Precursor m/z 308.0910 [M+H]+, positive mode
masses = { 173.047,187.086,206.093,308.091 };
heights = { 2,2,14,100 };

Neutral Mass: 307.0836
Formula: C13H14ClN5O2
Smiles: n1(CC2CN(C(=O)c3ccc(=O)n(C)n3)C2)cc(Cl)cn1
Instrument: Orbitrap ID-X
Collision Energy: NCE 20
